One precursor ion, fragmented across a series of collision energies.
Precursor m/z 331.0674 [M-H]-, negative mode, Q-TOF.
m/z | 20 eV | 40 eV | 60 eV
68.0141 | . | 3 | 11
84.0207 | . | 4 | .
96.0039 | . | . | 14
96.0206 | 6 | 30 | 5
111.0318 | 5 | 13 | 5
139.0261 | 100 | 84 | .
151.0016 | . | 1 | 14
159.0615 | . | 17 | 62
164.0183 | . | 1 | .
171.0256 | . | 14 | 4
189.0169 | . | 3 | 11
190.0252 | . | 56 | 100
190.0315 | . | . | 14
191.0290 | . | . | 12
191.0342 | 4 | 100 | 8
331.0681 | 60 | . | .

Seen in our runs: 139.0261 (C4H3N4O2-) tops the low-energy scan, 190.0252 (C11H7FS-) tops the high-energy scan.
FRAGMENTS: 191.0342 C11H8FS-; 190.0252 C11H7FS-; 189.0169 C11H6FS-; 139.0261 C4H3N4O2-; 111.0318 C3H3N4O-; 96.0206 C3H2N3O-
FORMULA: C15H13FN4O2S
SMILES: c1(C)sc(C(=O)NCc2n[nH]c(=O)[nH]2)cc1-c1ccc(F)cc1
NAME: 4-(4-fluorophenyl)-5-methyl-N-[(5-oxo-4,5-dihydro-1H-1,2,4-triazol-3-yl)methyl]thiophene-2-carboxamide
